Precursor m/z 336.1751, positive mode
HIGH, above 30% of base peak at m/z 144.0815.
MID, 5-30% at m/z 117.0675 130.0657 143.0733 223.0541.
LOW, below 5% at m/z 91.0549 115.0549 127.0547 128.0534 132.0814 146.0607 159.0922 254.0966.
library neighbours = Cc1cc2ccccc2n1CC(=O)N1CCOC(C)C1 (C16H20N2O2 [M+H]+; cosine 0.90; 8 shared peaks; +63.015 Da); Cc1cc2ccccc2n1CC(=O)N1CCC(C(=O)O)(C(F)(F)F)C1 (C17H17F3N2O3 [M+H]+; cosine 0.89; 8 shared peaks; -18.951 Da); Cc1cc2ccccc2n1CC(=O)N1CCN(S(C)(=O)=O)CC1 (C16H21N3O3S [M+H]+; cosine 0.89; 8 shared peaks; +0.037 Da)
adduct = [M+H]+
formula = C17H25N3O2S
precursor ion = C17H26N3O2S+
fragments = 223.0541 C10H11N2O2S+; 144.0815 C10H10N+; 130.0657 C9H8N+
smiles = CN(C1CCCCC1)S(=O)(=O)NCCc1c[nH]c2ccccc12
instrument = Bruker timsTOF Pro 2
collision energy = 20/40/60 eV combined
ccs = 170.6
